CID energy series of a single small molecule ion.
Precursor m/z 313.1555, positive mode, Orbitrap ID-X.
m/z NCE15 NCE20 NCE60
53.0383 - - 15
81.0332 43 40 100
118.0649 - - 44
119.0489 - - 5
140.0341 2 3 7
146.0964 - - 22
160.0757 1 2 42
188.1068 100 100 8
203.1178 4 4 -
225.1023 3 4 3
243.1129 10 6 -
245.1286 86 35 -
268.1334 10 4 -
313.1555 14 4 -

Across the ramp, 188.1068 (C12H14NO+) is the base peak at the low end and 81.0332 (C5H5O+) at the high end.
1. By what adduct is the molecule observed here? [M+H]+
2. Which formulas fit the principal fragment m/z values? 245.1286 C14H17N2O2+; 188.1068 C12H14NO+; 160.0757 C10H10NO+; 146.0964 C10H12N+; 118.0649 C8H8N+; 81.0332 C5H5O+; 53.0383 C4H5+
3. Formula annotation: C18H20N2O3
4. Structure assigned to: 1-(4-ACETAMIDOPHENYL)-N-[(FURAN-2-YL)METHYL]CYCLOBUTANE-1-CARBOXAMIDE
5. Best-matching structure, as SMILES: CC(=O)Nc1ccc(C2(C(=O)NCc3ccco3)CCC2)cc1
